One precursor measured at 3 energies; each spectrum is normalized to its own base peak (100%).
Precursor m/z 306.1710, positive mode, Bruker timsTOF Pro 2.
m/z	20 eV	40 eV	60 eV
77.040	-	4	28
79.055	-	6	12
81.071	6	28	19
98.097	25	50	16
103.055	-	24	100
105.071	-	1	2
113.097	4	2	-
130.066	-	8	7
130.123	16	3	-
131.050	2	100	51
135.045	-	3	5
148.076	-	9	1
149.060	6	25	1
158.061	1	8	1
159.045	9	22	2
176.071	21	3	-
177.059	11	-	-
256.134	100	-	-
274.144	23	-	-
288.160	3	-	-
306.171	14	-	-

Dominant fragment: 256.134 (C16H18NO2+) at low energy, 103.055 (C8H7+) at high energy.
Give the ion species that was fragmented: [M+H]+
Interpreted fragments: 274.144 C16H20NO3+, 256.134 C16H18NO2+, 177.059 C13H7N+, 176.071 C10H10NO2+, 159.045 C10H7O2+, 149.060 C9H9O2+, 131.050 C9H7O+, 130.123 C7H16NO+
Assigned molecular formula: C17H23NO4
Exam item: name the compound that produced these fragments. 2-(2-{[(1S,2S)-2-methoxycyclohexyl]carbamoyl}ethyl)benzoic acid
Canonical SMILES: COC1CCCCC1NC(=O)CCc1ccccc1C(=O)O
